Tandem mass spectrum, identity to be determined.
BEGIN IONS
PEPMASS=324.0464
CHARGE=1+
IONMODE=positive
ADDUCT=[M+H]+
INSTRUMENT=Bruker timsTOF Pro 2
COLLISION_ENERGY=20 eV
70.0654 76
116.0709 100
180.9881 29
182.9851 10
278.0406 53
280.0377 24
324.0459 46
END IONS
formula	C15H14ClNO3S
smiles	C(C(=O)N1CCCC1C(=O)O)c1csc2ccc(Cl)cc12
